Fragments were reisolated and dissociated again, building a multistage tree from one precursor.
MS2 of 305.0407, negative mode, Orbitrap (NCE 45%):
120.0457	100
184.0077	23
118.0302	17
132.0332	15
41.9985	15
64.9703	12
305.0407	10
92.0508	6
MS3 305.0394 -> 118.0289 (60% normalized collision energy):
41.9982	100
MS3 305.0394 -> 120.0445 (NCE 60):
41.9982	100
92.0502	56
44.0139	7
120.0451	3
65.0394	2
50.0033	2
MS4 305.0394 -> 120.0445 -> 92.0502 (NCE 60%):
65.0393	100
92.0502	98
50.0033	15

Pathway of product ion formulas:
C14H10FN2O3S- -(C7H6FNO2S)-> C7H4NO-
adduct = [M-H]-
formula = C14H11FN2O3S
smiles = O=C1Nc2ccccc2S(=O)(=O)N1Cc1ccc(F)cc1
name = 2-[(4-fluorophenyl)methyl]-3,4-dihydro-2H-1lambda6,2,4-benzothiadiazine-1,1,3-trione
